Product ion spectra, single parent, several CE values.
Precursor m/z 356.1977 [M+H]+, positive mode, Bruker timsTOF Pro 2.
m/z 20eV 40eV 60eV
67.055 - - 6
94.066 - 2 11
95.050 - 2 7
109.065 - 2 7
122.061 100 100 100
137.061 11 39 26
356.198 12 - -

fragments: 137.061 C8H9O2+; 122.061 C7H8NO+; 94.066 C6H8N+
formula: C20H25N3O3
smiles: c1(C)cc(C(=O)N2CC3CC2CN3C(=O)c2c(C)oc(C)c2C)cn1C
